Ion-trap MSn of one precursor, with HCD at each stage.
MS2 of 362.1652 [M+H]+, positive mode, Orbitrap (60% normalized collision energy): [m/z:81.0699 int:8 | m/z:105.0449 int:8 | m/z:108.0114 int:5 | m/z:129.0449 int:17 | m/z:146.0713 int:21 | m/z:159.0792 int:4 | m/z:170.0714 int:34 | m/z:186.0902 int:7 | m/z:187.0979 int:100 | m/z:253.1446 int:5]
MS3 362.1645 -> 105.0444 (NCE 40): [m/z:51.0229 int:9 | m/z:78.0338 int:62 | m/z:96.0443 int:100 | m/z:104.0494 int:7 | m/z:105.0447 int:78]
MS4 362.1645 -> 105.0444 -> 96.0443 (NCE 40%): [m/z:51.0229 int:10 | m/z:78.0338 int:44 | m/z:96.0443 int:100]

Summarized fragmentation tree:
C17H24N5O2S+ -(C11H19N3O2S)-> C6H5N2+
formula	C17H23N5O2S
smiles	C1CCC(Nc2cc(-c3ccccn3)nc(C)n2)C1CNS(C)(=O)=O
